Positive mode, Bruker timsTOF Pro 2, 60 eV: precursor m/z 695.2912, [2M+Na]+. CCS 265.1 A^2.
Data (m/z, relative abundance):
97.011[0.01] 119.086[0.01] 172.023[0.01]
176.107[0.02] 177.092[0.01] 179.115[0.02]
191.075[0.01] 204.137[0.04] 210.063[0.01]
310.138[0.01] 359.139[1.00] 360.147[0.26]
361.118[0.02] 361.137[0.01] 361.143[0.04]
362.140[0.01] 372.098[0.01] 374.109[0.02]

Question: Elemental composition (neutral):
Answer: C17H24N2O3S
Question: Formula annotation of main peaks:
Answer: 204.137 C13H18NO+
Question: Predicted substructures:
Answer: amide; thioether; benzene ring
Question: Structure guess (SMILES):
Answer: CCC(=O)N1CSCC1C(=O)Nc1ccc(OC(C)C)cc1C
Question: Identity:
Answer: N-[2-methyl-4-(propan-2-yloxy)phenyl]-3-propanoyl-1,3-thiazolidine-4-carboxamide
